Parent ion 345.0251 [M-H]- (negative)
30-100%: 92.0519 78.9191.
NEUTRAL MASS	346.0317
FORMULA	C16H15BrN2O2
GROUPS	carboxylic acid; tertiary amine; benzene ring; pyridine; aryl bromide
SMILES	O=C(O)c1cccnc1CN1CCc2cc(Br)ccc2C1
INSTRUMENT	Bruker timsTOF Pro 2
COLLISION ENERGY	40 eV
CCS	176.2
